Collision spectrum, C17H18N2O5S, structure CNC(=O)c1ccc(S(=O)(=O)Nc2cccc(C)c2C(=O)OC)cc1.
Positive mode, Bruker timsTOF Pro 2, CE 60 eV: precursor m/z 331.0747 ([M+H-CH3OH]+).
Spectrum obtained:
105.0337 (100) / 106.0416 (91) / 180.0816 (75) / 78.0464 (73) / 104.0496 (53) / 133.0529 (42) / 208.0767 (40) / 179.0734 (37)
CCS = 175.3
